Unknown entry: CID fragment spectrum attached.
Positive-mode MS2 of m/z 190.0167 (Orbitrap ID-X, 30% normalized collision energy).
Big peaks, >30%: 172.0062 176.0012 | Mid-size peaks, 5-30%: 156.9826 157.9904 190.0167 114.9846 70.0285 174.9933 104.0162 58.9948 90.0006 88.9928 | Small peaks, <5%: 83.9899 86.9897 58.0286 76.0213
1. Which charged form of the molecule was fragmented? [M+H]+
2. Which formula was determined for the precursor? C6H8NO4S+
3. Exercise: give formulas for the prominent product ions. 176.0012 C5H6NO4S+; 172.0062 C6H6NO3S+; 157.9904 C5H4NO3S+; 156.9826 C5H3NO3S+; 114.9846 C4H3O2S+
4. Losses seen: H2O (water) to 172.0062; CH4O (methanol) to 157.9904
5. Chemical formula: C6H7NO4S
6. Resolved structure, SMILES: COc1nsc(OC)c1C(=O)O
